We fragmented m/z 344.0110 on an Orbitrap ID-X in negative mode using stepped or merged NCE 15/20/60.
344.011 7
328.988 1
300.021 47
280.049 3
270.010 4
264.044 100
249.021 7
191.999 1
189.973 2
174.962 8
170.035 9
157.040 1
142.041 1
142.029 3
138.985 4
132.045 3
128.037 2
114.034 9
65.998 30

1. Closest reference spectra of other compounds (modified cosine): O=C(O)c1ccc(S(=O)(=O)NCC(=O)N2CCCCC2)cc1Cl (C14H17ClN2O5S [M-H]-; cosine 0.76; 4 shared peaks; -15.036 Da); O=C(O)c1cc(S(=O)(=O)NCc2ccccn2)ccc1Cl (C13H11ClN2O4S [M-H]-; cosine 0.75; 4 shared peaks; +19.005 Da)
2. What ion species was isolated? [M-H]-
3. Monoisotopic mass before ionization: 345.0186
4. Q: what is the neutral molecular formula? C12H12ClN3O5S
5. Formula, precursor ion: C12H11ClN3O5S-
6. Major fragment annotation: 300.021 C11H11ClN3O3S-, 270.010 C10H9ClN3O2S-, 264.044 C11H10N3O3S-, 174.962 C6H4ClO2S-, 138.985 C6H3O2S-
7. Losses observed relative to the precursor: CO2 (carbon dioxide) to 300.021
8. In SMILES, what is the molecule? COc1cc(NS(=O)(=O)c2ccc(C(=O)O)c(Cl)c2)nn1C
9. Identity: 2-chloro-4-[(5-methoxy-1-methyl-1H-pyrazol-3-yl)sulfamoyl]benzoic acid
